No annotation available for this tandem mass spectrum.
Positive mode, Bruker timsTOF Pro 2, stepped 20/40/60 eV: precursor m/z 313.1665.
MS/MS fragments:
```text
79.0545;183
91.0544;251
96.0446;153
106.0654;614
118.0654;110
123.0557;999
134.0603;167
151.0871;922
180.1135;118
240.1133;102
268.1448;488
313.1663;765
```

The [M+H]+ assignment implies a neutral mass of 313.1665 - 1.0073 = 312.1592 Da.
We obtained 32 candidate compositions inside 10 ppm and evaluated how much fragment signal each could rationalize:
C14H21FN4O3 -1.7 ppm, 86%
C17H20N4O2 +1.9 ppm, 100%
C10H17FN10O +6.9 ppm, 88%
C14H24N4O2S -8.9 ppm, 86%
Record: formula C17H20N4O2; mass accuracy +1.9 ppm; RDBE 10; chosen by fragment support.
Fragment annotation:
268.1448 C16H18N3O+, loss of formamide (or NH3 + CO) (CH3NO)
180.1135 C9H14N3O+, loss of C8H7NO
151.0871 C8H11N2O+, loss of C9H10N2O
134.0603 C8H8NO+, loss of C9H13N3O
123.0557 C6H7N2O+, loss of C11H14N2O
106.0654 C7H8N+, loss of C10H13N3O2
96.0446 C5H6NO+, loss of C12H15N3O
91.0544 C7H7+, loss of C10H14N4O2; benzyl/tropylium
79.0545 C6H7+, loss of C11H14N4O2
Cleavage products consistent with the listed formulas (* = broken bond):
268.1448 *C(c1ccccc1)N1CCc2ncnc(OCC)c2C1
180.1135 *N1CCc2ncnc(OCC)c2C1
134.0603 *C(C(N)=O)c1ccccc1
123.0557 *c1ncnc(OCC)c1*
Taken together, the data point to O(CC)c1ncnc2c1CN(C(C(N)=O)c1ccccc1)CC2 (C17H20N4O2).
